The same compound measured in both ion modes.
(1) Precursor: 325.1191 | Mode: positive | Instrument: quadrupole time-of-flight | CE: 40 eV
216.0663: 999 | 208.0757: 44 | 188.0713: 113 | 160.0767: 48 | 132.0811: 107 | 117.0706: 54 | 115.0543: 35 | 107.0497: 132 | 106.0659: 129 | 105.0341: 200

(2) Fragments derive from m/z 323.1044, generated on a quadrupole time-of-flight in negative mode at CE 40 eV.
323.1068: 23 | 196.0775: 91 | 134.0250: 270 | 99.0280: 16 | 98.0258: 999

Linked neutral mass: 324.1118 from 325.1191 as [M+H]+, 324.1117 from 323.1044 as [M-H]-
Which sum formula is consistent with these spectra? C18H16N2O4
Fragment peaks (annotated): from the [M-H]- precursor, 196.0775 C13H10NO-, 134.0250 C7H4NO2-, 98.0258 C4H4NO2-
Structure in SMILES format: O=C(Nc1ccccc1O)c1ccc(CN2C(=O)CCC2=O)cc1
